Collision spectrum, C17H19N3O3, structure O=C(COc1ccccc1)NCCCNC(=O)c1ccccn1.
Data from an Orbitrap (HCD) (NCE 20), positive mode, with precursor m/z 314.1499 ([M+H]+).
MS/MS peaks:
135.055; 3.4
149.071; 2.4
162.103; 12.7
163.087; 60.9
191.118; 4.0
192.102; 100.0
296.140; 14.6
314.150; 98.0
